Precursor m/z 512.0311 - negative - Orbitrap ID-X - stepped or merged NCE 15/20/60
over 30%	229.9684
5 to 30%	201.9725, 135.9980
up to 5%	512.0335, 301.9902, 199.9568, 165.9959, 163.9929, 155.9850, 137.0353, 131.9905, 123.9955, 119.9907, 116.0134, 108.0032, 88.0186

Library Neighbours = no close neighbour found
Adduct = [M-H]-
Candidate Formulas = C20H14Cl2N9O2P (-0.3 ppm), C14H15ClF2N7O8P (+1.5 ppm), C21H15ClF3N3O5S (+2.1 ppm); 279 CHNOPSFCl formulas within 5 ppm
Formula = C21H15ClF3N3O5S
Groups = ester, ketone, aniline nitrogen, nitro, benzene ring, thiophene, trifluoromethyl
Smiles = CCOC(=O)c1c(Nc2ccccc2C(F)(F)F)sc(C(=O)c2ccc(Cl)c([N+](=O)[O-])c2)c1N
